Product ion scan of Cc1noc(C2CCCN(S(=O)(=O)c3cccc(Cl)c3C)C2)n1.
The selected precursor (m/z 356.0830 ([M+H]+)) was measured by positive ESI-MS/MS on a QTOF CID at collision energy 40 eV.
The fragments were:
68.0492:7[C4H6N+] 80.0490:11[C5H6N+] 82.0651:13[C5H8N+] 83.0729:10[C5H9N+] 111.0556:11[C5H7N2O+] 125.0156:100[C7H6Cl+] 166.0975:15[C8H12N3O+]
